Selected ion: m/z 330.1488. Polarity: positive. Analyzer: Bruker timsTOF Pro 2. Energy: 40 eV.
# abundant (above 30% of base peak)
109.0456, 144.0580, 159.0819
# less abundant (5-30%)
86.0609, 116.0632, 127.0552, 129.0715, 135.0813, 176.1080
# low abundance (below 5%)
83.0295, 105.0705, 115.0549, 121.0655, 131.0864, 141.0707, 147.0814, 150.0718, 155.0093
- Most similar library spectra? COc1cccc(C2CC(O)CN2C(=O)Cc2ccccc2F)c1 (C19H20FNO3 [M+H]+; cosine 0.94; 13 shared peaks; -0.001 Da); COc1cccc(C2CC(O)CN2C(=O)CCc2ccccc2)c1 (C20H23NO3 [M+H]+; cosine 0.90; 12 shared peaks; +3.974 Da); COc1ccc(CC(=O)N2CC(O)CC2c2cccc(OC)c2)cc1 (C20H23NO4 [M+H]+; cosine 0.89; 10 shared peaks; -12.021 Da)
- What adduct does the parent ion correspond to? [M+H]+
- Which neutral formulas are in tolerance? C22H19NO2 (-0.2 ppm), C12H25F2N3OS2 (+2.5 ppm), C19H20FNO3 (-3.6 ppm), C11H21F2N3O6 (+5.1 ppm), C10H19N9O2S (+10.0 ppm); 48 CHNOPSFCl formulas within 10 ppm
- Suggest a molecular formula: C19H20FNO3
- Substructure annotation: amide, alcohol, methoxy, benzene ring, pyrrolidine, aryl fluoride
- Molecular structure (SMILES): COc1cccc(C2CC(O)CN2C(=O)Cc2cccc(F)c2)c1
- Any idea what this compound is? 2-(3-fluorophenyl)-1-[4-hydroxy-2-(3-methoxyphenyl)pyrrolidin-1-yl]ethan-1-one
